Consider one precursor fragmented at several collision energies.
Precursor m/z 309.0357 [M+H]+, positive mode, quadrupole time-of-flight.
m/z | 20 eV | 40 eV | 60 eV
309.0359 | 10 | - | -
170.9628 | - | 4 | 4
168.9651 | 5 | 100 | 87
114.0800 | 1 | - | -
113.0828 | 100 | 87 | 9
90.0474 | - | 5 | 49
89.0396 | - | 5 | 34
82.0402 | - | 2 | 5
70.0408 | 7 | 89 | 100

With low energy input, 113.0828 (C4H9N4+) is the prominent product ion; with high energy input, 70.0408 (C2H4N3+) is.
1. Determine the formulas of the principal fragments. 168.9651 C7H6Br+, 113.0828 C4H9N4+, 90.0474 C7H6+, 89.0396 C7H5+, 70.0408 C2H4N3+
2. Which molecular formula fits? C12H13BrN4O
3. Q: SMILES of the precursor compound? CN(Cc1nnc[nH]1)C(=O)Cc1cccc(Br)c1
